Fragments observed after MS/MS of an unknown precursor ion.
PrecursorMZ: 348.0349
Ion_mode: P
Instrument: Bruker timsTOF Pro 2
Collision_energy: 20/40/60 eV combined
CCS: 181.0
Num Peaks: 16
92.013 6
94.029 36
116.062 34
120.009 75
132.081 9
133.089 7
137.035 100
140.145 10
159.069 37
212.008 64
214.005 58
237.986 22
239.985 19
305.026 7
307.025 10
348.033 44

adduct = [M+H]+
neutral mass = 347.0269
precursor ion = C15H15BrN3O2+
fragments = 212.008 C9H11BrN+, 159.069 C10H9NO+, 137.035 C6H5N2O2+, 120.009 C6H2NO2+, 94.029 C5H4NO+
formula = C15H14BrN3O2
rdbe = 10
groups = amide; benzene ring; aryl bromide
smiles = NC(=O)c1c[nH]c(C(=O)N2CCc3c(Br)cccc3C2)c1
